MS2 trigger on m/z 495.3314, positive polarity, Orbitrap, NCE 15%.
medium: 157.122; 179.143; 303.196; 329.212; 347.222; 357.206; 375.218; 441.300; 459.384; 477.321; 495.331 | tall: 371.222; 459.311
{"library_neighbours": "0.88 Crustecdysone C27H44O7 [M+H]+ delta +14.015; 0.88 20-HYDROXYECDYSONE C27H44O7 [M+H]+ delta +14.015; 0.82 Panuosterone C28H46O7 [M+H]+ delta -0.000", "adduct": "[M+H]+", "formula": "C28H46O7", "fragments": "477.321 C28H45O6+, 459.311 C28H43O5+, 441.300 C28H41O4+, 371.222 C23H31O4+, 357.206 C22H29O4+, 347.222 C21H31O4+, 303.196 C19H27O3+, 179.143 C12H19O+", "class": "Lipids and lipid-like molecules > Steroids and steroid derivatives > Bile acids, alcohols and derivatives", "np_class": "Terpenoids; Steroids", "name": "Makisteron-A", "smiles": "CC(CC(O)C(C)(O)C1CCC2(O)C3=CC(=O)C4CC(O)C(O)CC4(C)C3CCC12C)C(C)(C)O", "reported_from": "Taxus cuspidata, Rhaponticum carthamoides and 11 more"}
